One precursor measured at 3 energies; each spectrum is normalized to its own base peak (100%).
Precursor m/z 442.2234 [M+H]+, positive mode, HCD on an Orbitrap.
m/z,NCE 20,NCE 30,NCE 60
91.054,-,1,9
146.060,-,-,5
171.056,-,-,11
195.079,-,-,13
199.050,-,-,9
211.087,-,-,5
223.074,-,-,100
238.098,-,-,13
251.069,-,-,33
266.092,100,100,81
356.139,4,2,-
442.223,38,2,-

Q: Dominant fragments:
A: 266.092 C15H12N3O2+; 251.069 C14H9N3O2+; 238.098 C14H12N3O+; 171.056 C10H7N2O+
Q: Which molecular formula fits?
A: C26H27N5O2
Q: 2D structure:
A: COc1ccc(-n2ncc(C(=O)N3CCN(Cc4ccccc4)CC3)c2-n2cccc2)cc1
